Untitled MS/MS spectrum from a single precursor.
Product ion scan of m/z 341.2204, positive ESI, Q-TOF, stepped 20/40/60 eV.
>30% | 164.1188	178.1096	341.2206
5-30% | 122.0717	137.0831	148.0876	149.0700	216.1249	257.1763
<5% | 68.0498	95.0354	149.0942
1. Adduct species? [M+H]+
2. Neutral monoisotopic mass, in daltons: 340.2124
3. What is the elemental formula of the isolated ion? C17H25N8+
4. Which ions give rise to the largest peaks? 178.1096 C8H12N5+, 164.1188 C9H14N3+, 137.0831 C6H9N4+
5. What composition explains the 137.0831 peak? C6H9N4+
6. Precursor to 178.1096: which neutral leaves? C9H13N3
7. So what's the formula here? C17H24N8
8. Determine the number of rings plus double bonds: 10
9. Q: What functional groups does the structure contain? aniline nitrogen; pyrimidine
10. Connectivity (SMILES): n1c(C(C)C)nn2c1CCC(Nc1cc(CCC)nc3ncnn13)C2
